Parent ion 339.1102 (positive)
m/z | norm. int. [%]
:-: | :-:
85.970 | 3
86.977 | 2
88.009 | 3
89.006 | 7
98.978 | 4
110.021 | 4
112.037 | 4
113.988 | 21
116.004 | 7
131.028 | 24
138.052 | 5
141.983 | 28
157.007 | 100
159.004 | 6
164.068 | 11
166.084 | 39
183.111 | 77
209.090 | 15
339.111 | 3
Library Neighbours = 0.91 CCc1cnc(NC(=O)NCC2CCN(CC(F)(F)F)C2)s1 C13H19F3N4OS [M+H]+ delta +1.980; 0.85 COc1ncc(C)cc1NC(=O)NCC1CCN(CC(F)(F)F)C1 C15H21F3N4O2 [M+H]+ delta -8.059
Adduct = [M+H]+
Formula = C12H17F3N4O2S
Fragments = 183.111 C7H14F3N2+; 166.084 C7H11F3N+; 157.007 C5H5N2O2S+; 141.983 C4H2N2O2S+; 131.028 C4H7N2OS+
Groups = methoxy; tertiary amine; urea; pyrrolidine; thiazole; trifluoromethyl
Smiles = FC(F)(F)CN1CCC(CNC(=O)Nc2ncc(OC)s2)C1
Name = 3-(5-methoxy-1,3-thiazol-2-yl)-1-{[1-(2,2,2-trifluoroethyl)pyrrolidin-3-yl]methyl}urea
Instrument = Bruker timsTOF Pro 2
Collision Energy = 20/40/60 eV combined
Ccs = 170.8
